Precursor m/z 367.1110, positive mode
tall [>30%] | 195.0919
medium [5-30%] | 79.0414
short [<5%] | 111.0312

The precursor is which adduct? [M+H]+
Which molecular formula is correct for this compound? C20H18N2O3S
Which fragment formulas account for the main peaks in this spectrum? 195.0919 C13H11N2+; 79.0414 C5H5N+
Substructure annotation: methoxy, aniline nitrogen, sulfonamide, benzene ring, pyridine
Annotation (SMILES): c1cccc(NS(=O)(=O)c2ccc(OC)cc2)c1C=Cc1ccncc1
Which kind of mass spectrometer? Orbitrap ID-X
Collision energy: NCE 60
